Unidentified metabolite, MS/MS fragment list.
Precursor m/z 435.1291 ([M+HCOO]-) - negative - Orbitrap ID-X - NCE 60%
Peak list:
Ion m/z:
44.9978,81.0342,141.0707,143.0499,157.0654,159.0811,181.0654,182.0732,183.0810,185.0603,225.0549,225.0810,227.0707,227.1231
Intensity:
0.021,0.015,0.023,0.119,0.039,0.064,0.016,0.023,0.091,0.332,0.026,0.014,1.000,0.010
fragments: 227.0707 C14H11O3-, 183.0810 C13H11O-, 143.0499 C10H7O-
formula: C20H22O8
class: Stilbene glycosides
smiles: OCC1OC(Oc2cc(O)cc(C=Cc3ccc(O)cc3)c2)C(O)C(O)C1O
name: Resveratrol 3-Glucoside
reported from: Vitis vinifera, Picea sitchensis, among others
